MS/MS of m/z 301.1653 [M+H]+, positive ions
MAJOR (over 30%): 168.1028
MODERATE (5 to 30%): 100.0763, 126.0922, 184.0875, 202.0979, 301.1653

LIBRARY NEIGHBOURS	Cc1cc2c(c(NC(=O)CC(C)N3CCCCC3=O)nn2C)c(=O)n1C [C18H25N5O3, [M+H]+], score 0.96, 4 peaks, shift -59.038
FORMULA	C16H20N4O2
FRAGMENTS	202.0979 C11H12N3O+; 184.0875 C11H10N3+; 168.1028 C9H14NO2+; 126.0922 C7H12NO+; 100.0763 C5H10NO+
RDBE	9
SMILES	CC(CC(=O)Nc1cccc2[nH]cnc12)N1CCCCC1=O
NAME	N-(1H-1,3-benzodiazol-4-yl)-3-(2-oxopiperidin-1-yl)butanamide
INSTRUMENT	Bruker timsTOF Pro 2
COLLISION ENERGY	20 eV
CCS	168.3
